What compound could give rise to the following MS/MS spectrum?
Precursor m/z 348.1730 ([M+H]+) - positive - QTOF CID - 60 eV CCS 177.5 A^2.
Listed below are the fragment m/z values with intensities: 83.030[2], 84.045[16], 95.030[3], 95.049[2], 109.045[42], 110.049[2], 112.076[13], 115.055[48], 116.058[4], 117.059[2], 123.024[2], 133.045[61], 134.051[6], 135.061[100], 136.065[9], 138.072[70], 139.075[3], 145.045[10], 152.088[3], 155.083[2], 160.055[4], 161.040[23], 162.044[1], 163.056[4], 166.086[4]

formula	C18H22FN3O3
smiles	O=C(NC1CCNC(=O)CC1)C1CC(=O)N(C)C1c1ccc(F)cc1
name	rac-(2R,3R)-2-(4-fluorophenyl)-1-methyl-5-oxo-N-(7-oxoazepan-4-yl)pyrrolidine-3-carboxamide
